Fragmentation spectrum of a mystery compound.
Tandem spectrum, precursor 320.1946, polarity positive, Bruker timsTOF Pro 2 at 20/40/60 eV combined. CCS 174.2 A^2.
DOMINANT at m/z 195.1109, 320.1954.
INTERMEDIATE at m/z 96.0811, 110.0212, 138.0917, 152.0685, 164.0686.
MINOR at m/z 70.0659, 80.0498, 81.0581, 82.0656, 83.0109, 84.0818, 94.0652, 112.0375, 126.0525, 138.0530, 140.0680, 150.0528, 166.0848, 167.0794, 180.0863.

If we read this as [M+H]+, the neutral should be 320.1946 - 1.0073 = 319.1873 Da.
Got 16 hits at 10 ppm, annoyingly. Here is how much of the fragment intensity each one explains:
C15H24F3N3O +0.6 ppm, 91%
C13H21N9O +1.3 ppm, 89%
C10H22FN9O2 -2.3 ppm, 24%
C8H21F4N9 +5.4 ppm, 54%
C12H25N5O5 +5.5 ppm, 85%
Coverage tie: C15H24F3N3O and C13H21N9O. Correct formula C15H24F3N3O, mass error +0.6 ppm, RDBE 4.
Reading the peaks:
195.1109 C8H14F3N2+, loss of C7H11NO
164.0686 C7H9F3N+, loss of C8H16N2O
152.0685 C6H9F3N+, loss of C9H16N2O
138.0917 C8H12NO+, loss of C7H13F3N2
110.0212 C3H3F3N+, loss of C12H22N2O
96.0811 C6H10N+, loss of C9H15F3N2O
84.0818 C5H10N+, loss of C10H15F3N2O
83.0109 C2H2F3+, loss of C13H23N3O
82.0656 C5H8N+, loss of C10H17F3N2O
Likely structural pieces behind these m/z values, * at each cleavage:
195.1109 *CN1CCCN(CC(F)(F)F)CC1
164.0686 *CCCN(CC*)CC(F)(F)F
138.0917 *Cc1ncc(C(C)(C)C)o1
83.0109 *CC(F)(F)F
This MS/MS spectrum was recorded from CC(C)(C)c1cnc(CN2CCCN(CC(F)(F)F)CC2)o1, which has the formula C15H24F3N3O.
